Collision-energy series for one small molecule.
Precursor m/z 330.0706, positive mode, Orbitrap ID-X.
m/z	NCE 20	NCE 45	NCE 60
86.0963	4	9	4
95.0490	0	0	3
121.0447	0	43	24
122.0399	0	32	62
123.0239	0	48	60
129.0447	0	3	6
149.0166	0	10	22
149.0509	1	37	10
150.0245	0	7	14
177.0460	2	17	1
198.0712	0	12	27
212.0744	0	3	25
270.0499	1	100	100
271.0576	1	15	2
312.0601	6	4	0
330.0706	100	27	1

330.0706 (C16H13FN3O2S+) is most intense at low collision energy but is overtaken by 270.0499 (C14H9FN3S+) at high collision energy.
1. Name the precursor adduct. [M+H]+
2. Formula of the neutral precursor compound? C16H12FN3O2S
3. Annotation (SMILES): O=C(O)CSc1nnc(-c2ccc(F)cc2)n1-c1ccccc1
